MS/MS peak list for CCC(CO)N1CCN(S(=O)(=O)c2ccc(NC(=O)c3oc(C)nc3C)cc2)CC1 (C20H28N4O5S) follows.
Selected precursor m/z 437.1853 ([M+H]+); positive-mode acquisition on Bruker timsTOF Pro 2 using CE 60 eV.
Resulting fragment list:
over 30%	127.1234 [C7H15N2+]
5 to 30%	85.0769 [C4H9N2+], 96.0450 [C5H6NO+], 98.0972 [C6H12N+], 124.0399 [C6H6NO2+], 215.0818 [C12H11N2O2+]
up to 5%	72.0815 [C4H10N+], 84.0687 [C4H8N2+], 84.0813 [C5H10N+], 99.0941, 118.0657, 129.1027 [C6H13N2O+], 146.0607, 174.0552
Ion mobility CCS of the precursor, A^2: 211.7
